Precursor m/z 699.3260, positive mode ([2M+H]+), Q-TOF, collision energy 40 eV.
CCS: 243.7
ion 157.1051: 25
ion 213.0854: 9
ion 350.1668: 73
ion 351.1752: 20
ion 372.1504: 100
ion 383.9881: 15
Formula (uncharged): C18H21F2N3O2
Ring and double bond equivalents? 9
Deduced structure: CCC(NC(=O)N1CCc2c(F)ccc(F)c2C1)c1c(C)noc1C
Compound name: N-[1-(3,5-dimethyl-1,2-oxazol-4-yl)propyl]-5,8-difluoro-1,2,3,4-tetrahydroisoquinoline-2-carboxamide
